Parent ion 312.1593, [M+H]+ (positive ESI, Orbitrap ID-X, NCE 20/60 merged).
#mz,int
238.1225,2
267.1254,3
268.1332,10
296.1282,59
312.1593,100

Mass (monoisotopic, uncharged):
311.1521
Give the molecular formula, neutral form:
C19H21NO3
Molecular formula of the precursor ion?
C19H22NO3+
Identify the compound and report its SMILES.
COc1ccc2c(c1)CCN=C2Cc1ccc(OC)c(OC)c1
What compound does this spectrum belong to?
1-(3,4-dimethoxybenzyl)-6-methoxy-3,4-dihydroisoquinoline
